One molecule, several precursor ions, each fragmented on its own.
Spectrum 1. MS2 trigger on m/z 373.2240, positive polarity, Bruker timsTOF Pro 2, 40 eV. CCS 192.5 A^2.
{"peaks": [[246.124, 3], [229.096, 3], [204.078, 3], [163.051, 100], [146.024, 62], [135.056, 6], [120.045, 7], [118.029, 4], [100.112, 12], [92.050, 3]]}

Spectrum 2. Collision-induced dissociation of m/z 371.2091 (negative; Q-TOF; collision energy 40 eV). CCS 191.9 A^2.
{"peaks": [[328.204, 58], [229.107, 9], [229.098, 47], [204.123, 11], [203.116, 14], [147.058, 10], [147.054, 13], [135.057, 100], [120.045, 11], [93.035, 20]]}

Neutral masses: 372.2167 from 373.2240 as [M+H]+, 372.2164 from 371.2091 as [M-H]-.
FORMULA	C20H28N4O3
FRAGMENTS	from the [M+H]+ precursor, 163.051 C8H7N2O2+; 146.024 C8H4NO2+; 135.056 C7H7N2O+; 120.045 C7H6NO+; 100.112 C6H14N+
SMILES	CC1CCCN(C(=O)C2CCN(C(=O)c3cccc(NC(N)=O)c3)CC2)C1
